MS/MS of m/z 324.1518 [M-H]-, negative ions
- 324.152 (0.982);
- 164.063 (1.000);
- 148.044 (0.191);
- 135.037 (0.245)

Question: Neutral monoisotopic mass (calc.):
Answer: 325.1590
Question: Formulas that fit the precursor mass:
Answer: C19H20FN3O (+0.1 ppm), C9H18F3N9O (+1.3 ppm), C21H24ClN (-2.0 ppm), C12H17F2N9 (+4.9 ppm), C11H19N9O3 (-6.2 ppm); 30 CHNOPSFCl formulas within 10 ppm
Question: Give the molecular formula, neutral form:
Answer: C19H20FN3O
Question: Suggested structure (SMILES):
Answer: CCCC(C(=O)NCc1nc2cc(F)ccc2[nH]1)c1ccccc1
Question: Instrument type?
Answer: Bruker timsTOF Pro 2
Question: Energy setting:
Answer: 20/40/60 eV combined
Question: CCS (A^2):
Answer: 190.5
